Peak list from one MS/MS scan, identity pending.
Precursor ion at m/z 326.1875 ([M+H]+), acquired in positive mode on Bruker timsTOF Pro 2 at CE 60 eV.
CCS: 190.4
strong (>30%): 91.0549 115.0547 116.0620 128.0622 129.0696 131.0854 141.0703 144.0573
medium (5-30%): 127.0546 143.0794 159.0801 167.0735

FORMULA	C19H23N3O2
SMILES	C1CCC(NC(=O)Cc2noc(C3CC3c3ccccc3C)n2)C1
